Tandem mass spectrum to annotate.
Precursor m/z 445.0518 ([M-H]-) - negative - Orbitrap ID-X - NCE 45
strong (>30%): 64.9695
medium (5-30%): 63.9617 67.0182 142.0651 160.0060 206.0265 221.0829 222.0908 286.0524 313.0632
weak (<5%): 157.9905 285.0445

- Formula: C20H18N2O6S2
- Candidate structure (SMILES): O=S(=O)(NCc1ccco1)c1cccc2c(S(=O)(=O)NCc3ccco3)cccc12
